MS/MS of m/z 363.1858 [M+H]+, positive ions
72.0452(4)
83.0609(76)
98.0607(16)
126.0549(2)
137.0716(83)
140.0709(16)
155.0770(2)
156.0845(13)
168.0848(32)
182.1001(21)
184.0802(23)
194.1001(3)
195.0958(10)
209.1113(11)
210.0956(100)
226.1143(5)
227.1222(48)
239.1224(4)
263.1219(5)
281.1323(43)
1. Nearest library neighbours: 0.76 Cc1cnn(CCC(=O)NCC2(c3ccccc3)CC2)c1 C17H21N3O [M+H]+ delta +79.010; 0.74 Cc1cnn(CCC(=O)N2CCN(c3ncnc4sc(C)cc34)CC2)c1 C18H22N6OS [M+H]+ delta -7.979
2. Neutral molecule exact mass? 362.1776
3. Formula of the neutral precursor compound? C18H26N4O2S
4. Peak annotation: 281.1323 C14H21N2O2S+; 227.1222 C11H19N2OS+; 210.0956 C11H16NOS+; 184.0802 C9H14NOS+; 182.1001 C10H16NS+; 168.0848 C9H14NS+; 137.0716 C7H9N2O+; 83.0609 C4H7N2+
5. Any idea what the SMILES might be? C(CC(=O)N1CCOC(c2nc(C(C)(C)C)cs2)C1)n1cc(C)cn1
6. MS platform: Bruker timsTOF Pro 2
7. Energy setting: 40 eV
8. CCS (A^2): 183.7
